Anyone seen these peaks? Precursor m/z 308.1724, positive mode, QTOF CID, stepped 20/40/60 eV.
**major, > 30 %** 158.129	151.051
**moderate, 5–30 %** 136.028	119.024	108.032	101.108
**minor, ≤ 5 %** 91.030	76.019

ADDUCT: [M+H]+
PRECURSOR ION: C14H22N5O3+
FRAGMENTS: 158.129 C7H16N3O+; 151.051 C7H7N2O2+; 119.024 C6H3N2O+; 101.108 C5H13N2+; 91.030 C5H3N2+
FORMULA: C14H21N5O3
SMILES: COc1cc(NC(=O)NCC(=O)N2CCN(C)CC2)ccn1
